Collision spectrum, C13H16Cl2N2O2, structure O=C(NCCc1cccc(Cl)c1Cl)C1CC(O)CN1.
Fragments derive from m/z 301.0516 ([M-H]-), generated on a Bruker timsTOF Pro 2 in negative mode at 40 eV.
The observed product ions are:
72.0467 = 3 "C3H6NO-"; 82.0310 = 10 "C4H4NO-"; 111.0564 = 6 "C5H7N2O-"; 129.0681 = 7 "C5H9N2O2-"; 139.0496 = 5; 141.0683 = 3 "C6H9N2O2-"; 158.9777 = 100 "C7H5Cl2-"
